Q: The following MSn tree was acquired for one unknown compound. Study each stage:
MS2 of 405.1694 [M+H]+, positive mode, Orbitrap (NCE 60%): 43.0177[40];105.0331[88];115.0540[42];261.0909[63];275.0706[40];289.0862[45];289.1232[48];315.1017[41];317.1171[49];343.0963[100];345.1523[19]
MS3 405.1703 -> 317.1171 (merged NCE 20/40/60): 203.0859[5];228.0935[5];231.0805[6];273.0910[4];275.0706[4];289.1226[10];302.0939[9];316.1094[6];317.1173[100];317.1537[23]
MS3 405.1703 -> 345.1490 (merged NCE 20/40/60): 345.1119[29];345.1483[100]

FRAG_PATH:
C25H25O5+ -(C4H8O2)-> C21H17O3+
C25H25O5+ -(C2H4O2)-> C23H21O3+
FORMULA: C25H24O5
SMILES: CCC(C)C(=O)c1c2c(c3oc(=O)cc(-c4ccccc4)c3c1O)C=CC(C)(C)O2
NAME: MAB5
REPORTED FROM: Mammea punctata, Mammea africana, Mammea siamensis
